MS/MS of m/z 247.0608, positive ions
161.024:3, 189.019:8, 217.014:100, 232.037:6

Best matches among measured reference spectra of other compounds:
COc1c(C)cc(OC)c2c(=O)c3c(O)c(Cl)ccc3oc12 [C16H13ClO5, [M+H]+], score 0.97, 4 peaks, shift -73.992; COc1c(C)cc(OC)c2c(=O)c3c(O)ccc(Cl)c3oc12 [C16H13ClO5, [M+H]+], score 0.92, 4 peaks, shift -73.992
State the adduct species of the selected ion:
[M+H]+
What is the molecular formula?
C13H10O5
Proposed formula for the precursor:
C13H11O5+
Product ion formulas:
232.037 C12H8O5+; 217.014 C11H5O5+; 189.019 C10H5O4+
RDB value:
9
Assign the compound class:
Coumarins and derivatives / Furanocoumarins
Biosynthetic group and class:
Shikimates and Phenylpropanoids > Coumarins
Tentative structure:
c1(OC)c2occc2c(OC)c2ccc(=O)oc12
Which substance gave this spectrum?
Isopimpinellin
Instrument:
Orbitrap ID-X
Energy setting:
45% (normalized)
